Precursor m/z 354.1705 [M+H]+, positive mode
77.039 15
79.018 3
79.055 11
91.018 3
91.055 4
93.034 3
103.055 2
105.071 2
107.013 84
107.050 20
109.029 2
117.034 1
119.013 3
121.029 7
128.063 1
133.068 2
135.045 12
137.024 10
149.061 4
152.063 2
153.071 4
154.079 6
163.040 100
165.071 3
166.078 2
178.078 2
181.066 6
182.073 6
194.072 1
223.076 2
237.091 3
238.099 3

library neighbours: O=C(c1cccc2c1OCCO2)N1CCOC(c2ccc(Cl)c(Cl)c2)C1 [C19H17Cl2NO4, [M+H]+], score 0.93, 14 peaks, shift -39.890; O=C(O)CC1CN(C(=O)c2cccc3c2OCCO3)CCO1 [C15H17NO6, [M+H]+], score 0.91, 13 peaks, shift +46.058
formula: C21H23NO4
fragments: 163.040 C9H7O3+, 107.050 C7H7O+, 107.013 C6H3O2+
smiles: CCc1ccc(C2CN(C(=O)c3cccc4c3OCCO4)CCO2)cc1
instrument: Bruker timsTOF Pro 2
collision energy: 60 eV
ccs: 188.1
